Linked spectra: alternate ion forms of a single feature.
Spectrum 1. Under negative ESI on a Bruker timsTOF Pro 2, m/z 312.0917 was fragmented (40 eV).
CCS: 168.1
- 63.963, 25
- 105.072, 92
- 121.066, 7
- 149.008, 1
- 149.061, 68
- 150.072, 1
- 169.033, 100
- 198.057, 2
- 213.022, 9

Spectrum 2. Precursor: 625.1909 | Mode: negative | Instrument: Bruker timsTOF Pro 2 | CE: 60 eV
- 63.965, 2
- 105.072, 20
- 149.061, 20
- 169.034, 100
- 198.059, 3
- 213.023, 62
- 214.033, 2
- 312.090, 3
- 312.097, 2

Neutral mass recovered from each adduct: 313.0990 from 312.0917 as [M-H]-, 313.0991 from 625.1909 as [2M-H]-.
{"formula": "C14H19NO5S", "fragments": "from the [M-H]- precursor, 213.022 C9H9O4S-; 169.033 C8H9O2S-; 149.061 C9H9O2-; 105.072 C8H9-; 63.963 O2S-", "smiles": "Cc1cc(C)c(C(=O)O)cc1S(=O)(=O)N1CC(O)(CC)C1", "name": "5-[(3-ethyl-3-hydroxyazetidin-1-yl)sulfonyl]-2,4-dimethylbenzoic acid"}
